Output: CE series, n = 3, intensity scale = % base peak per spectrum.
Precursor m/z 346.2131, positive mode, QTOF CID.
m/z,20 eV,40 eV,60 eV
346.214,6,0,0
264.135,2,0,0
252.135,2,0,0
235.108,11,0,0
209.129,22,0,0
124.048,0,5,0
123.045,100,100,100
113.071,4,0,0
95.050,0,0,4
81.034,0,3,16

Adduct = [M+H]+
Fragments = 235.108 C12H15N2O3+; 209.129 C11H17N2O2+; 123.045 C7H7O2+; 81.034 C5H5O+
Formula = C19H27N3O3
Smiles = Cc1cc(C(=O)N2CCN(C(=O)NC3CC3C3CCC3)CC2)c(C)o1
